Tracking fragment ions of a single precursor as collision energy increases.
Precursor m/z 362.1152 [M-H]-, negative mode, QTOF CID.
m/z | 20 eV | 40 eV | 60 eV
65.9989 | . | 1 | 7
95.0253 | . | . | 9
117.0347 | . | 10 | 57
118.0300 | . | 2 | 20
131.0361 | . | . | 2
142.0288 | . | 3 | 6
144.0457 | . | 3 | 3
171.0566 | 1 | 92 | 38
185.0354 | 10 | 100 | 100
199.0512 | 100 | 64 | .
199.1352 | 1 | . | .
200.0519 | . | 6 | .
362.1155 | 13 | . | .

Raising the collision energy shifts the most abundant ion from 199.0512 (C11H7N2O2-) to 185.0354 (C10H5N2O2-).
What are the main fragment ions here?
199.0512 C11H7N2O2-, 185.0354 C10H5N2O2-, 171.0566 C10H7N2O-, 118.0300 C7H4NO-, 117.0347 C8H5O-
What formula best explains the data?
C20H17N3O4
SMILES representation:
COc1cccc(CNC(=O)Cn2cnc3c(oc4ccccc43)c2=O)c1
